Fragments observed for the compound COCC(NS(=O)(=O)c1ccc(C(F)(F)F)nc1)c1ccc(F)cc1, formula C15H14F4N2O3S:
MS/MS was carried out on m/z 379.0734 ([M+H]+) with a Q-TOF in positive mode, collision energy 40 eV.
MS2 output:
227.0093 999
207.0030 533
143.0427 322
144.0264 253
121.0461 206
123.0602 175
105.0706 70
153.0707 70
CCS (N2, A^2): 173.6
